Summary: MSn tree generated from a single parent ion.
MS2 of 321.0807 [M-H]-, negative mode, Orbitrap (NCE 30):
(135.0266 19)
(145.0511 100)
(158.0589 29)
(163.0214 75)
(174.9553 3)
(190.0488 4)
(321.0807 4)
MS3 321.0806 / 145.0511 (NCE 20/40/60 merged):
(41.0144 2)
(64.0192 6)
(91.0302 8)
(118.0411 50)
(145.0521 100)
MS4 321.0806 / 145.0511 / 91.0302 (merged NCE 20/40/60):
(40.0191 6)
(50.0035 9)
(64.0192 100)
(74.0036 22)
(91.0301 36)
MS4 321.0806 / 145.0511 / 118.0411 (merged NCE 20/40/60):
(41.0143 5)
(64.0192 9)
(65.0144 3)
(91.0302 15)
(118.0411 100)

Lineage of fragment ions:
C17H13N4OS-, minus C10H8OS gives C7H5N4-, minus C2H2N2 gives C5H3N2-
C17H13N4OS-, minus C10H8OS gives C7H5N4-, minus CHN gives C6H4N3-
1. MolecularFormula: C17H14N4OS
2. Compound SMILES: c1cc(C(CNc2ncnc3ncccc23)c2ccco2)cs1
